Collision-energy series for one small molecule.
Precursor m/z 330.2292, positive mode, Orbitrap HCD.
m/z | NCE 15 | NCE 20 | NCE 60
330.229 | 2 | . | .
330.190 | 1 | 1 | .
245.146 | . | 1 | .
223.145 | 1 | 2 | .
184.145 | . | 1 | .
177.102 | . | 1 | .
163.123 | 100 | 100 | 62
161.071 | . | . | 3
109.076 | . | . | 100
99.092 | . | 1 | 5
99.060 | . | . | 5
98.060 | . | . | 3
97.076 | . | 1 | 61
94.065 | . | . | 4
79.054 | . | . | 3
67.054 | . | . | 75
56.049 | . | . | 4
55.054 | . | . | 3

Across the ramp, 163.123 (C10H15N2+) is the base peak at the low end and 109.076 (C6H9N2+) at the high end.
Fragmented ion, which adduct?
[M+H]+
Product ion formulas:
163.123 C10H15N2+, 109.076 C6H9N2+, 97.076 C5H9N2+, 67.054 C5H7+
Formula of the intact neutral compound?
C18H27N5O
Structure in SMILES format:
Cc1noc(C2CCN(Cc3cn(C)nc3C3CCCC3)CC2)n1
